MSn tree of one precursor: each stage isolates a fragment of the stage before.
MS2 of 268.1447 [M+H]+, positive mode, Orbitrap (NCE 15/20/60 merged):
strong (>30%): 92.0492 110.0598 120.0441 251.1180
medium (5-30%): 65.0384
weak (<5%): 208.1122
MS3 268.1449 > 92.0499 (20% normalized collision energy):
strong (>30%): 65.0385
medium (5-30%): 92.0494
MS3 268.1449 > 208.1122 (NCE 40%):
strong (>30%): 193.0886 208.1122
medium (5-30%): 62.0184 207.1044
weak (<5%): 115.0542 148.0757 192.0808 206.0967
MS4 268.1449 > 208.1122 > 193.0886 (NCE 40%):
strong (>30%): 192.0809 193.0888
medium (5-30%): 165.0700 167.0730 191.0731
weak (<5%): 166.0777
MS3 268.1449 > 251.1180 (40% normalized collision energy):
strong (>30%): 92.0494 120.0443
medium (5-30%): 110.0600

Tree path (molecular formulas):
C16H18N3O+ -(C10H12N2O)-> C6H6N+
C16H18N3O+ -(CH4N2O)-> C15H14N+ -(CH3)-> C14H11N+
C16H18N3O+ -(H3N)-> C16H15N2O+
- Molecular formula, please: C16H17N3O
- Resolved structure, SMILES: c1cccc2c1C(N)C(NC(=O)c1cncc(C)c1)C2
